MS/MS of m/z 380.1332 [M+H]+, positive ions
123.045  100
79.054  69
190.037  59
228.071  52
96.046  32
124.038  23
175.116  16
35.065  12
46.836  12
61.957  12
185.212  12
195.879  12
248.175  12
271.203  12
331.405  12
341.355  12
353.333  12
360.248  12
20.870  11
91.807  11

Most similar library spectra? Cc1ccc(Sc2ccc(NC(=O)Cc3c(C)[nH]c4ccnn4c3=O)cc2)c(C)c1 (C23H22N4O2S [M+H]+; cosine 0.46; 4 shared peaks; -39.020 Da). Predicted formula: C19H22FNO4S. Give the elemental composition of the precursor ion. C19H23FNO4S+. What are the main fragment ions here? 79.054 C6H7+. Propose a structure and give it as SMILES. COc1ccccc1S(=O)(=O)N1CC(c2cccc(F)c2)OCC1(C)C. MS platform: Bruker timsTOF Pro 2. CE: 40 eV. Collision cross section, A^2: 269.4.
